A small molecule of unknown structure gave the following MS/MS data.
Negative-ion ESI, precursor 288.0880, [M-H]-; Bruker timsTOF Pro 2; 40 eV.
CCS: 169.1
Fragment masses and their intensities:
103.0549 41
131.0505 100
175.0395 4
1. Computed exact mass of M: 289.0950
2. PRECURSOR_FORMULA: C15H14NO5-
3. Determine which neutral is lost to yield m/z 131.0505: C6H7NO4
4. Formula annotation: C15H15NO5
5. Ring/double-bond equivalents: 9
6. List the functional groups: carboxylic acid; amide; benzene ring; morpholine; furan
7. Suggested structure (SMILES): Cc1c(C(=O)N2CCOCC2C(=O)O)oc2ccccc12
